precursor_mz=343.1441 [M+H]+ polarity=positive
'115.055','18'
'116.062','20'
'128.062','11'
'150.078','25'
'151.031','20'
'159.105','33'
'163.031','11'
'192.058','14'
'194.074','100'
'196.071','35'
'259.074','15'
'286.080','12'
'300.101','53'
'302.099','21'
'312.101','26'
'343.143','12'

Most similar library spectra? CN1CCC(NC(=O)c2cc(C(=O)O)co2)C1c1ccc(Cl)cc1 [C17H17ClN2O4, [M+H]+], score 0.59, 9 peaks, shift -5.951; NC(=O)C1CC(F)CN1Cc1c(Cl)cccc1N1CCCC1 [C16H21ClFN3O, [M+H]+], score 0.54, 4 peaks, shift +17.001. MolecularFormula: C17H19ClN6. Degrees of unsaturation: 11. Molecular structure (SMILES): CN1CCC(Nc2ncnc3c2cnn3C)C1c1ccc(Cl)cc1. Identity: 2-(4-chlorophenyl)-1-methyl-N-{1-methyl-1H-pyrazolo[3,4-d]pyrimidin-4-yl}pyrrolidin-3-amine. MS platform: Bruker timsTOF Pro 2. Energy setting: 40 eV. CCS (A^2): 182.4.
